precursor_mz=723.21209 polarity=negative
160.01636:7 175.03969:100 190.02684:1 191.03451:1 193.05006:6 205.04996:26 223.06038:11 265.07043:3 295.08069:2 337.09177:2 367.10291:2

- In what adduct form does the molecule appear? [M-H]-
- Predicted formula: C33H40O18
- Assign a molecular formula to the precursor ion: C33H39O18-
- Class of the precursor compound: Cinnamic acids and derivatives / Hydroxycinnamic acids and derivatives
- Biosynthetic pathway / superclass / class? Shikimates and Phenylpropanoids > Phenylpropanoids (C6-C3)
- Propose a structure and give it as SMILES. COc1cc(C=CC(=O)OC2C(OC(=O)C=Cc3cc(OC)c(O)c(OC)c3)OC(COC3OC(CO)C(O)C(O)C3O)C(O)C2O)ccc1O
- Which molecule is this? 1-Sinapoyl-2-feruloylgentiobiose
- Genus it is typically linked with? Brassica
- MS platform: Orbitrap ID-X
- CE: 30% (normalized)
